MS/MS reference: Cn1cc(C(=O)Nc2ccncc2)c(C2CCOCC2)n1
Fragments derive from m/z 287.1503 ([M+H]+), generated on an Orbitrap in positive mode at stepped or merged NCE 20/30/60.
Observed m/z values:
**S > 30 %** 287.1506 [C15H19N4O2+] 193.0972 [C10H13N2O2+] 165.1023 [C9H13N2O+] 147.0916 [C9H11N2+] 106.0649 [C7H8N+]
**M 5–30 %** 175.0867 [C10H11N2O+] 149.0709 [C8H9N2O+] 137.1073 [C8H13N2+] 132.0680 [C8H8N2+] 123.0551 [C6H7N2O+] 121.0759 [C7H9N2+] 96.0443 95.0601 [C5H7N2+] 94.0649 80.0492 [C5H6N+] 79.0539
